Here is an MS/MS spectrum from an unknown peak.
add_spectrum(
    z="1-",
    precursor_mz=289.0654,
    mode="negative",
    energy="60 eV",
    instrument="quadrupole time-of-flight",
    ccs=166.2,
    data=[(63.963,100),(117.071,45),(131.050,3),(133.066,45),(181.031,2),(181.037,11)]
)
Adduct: [M-H]-
Formula: C14H14N2O3S
Smiles: O=S(=O)(Nc1cccnc1O)c1ccc2c(c1)CCC2
